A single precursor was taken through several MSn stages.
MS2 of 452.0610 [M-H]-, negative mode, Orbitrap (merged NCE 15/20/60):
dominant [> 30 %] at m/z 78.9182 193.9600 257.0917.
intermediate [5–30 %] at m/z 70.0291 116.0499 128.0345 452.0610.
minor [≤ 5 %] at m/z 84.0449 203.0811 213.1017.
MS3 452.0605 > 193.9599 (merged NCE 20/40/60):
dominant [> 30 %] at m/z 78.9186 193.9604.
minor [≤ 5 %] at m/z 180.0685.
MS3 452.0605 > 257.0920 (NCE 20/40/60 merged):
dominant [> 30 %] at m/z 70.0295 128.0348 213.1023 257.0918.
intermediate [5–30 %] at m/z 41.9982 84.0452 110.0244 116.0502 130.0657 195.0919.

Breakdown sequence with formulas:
C22H19BrN3O3- -(C14H14N2O3)-> C8H5BrN-
C22H19BrN3O3- -(C8H6BrN)-> C14H13N2O3-
{"formula": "C22H20BrN3O3", "class": "Organic acids and derivatives > Carboxylic acids and derivatives", "smiles": "O=C(CCn1ccc2c(Br)cccc21)NC(Cc1c[nH]c2ccccc12)C(=O)O"}
